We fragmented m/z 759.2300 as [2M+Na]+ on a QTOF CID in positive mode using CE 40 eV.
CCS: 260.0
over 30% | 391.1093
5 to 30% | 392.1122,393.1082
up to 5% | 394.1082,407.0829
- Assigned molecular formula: C20H20N2O3S
